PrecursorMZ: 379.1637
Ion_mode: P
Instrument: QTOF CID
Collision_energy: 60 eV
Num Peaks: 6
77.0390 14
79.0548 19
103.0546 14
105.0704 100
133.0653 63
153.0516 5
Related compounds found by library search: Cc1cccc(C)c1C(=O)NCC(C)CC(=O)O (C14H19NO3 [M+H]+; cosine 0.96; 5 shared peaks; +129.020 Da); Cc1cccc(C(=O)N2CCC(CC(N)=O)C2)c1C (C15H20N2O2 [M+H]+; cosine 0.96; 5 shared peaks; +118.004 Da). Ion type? [M+H]+. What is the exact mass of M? 378.1555. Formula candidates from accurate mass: C16H23N6O3P (-1.3 ppm), C20H21F3N2O2 (+2.4 ppm), C17H30O5S2 (+7.8 ppm), C14H26ClF3N2O4 (+8.2 ppm); 101 CHNOPSFCl formulas within 10 ppm. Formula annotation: C20H21F3N2O2. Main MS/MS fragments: 133.0653 C9H9O+, 105.0704 C8H9+, 103.0546 C8H7+, 79.0548 C6H7+, 77.0390 C6H5+. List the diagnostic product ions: 77.0390 = phenyl. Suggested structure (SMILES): Cc1cc(C)cc(C(=O)NCC(=O)NC(C)c2cccc(C(F)(F)F)c2)c1.
